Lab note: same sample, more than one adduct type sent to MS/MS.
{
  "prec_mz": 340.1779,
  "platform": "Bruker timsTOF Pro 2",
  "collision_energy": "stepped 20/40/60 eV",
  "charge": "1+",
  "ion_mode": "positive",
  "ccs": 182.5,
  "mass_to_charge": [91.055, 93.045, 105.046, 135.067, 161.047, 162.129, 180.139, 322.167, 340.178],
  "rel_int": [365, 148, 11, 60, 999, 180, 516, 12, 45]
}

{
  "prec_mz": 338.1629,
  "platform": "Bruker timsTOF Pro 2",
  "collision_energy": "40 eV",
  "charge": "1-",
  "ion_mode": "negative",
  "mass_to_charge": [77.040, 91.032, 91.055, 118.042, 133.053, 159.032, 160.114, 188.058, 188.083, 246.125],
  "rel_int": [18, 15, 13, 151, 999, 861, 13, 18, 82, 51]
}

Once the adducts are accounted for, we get 339.1706 from 340.1779 as [M+H]+; 339.1702 from 338.1629 as [M-H]-.
Elemental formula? C18H21N5O2. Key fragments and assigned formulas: from the [M+H]+ precursor, 180.139 C11H18NO+; 162.129 C11H16N+; 161.047 C7H5N4O+; 135.067 C6H7N4+; 91.055 C7H7+. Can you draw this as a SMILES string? CC(C)(O)CN(Cc1ccccc1)C(=O)Nc1nnc2ccccn12.
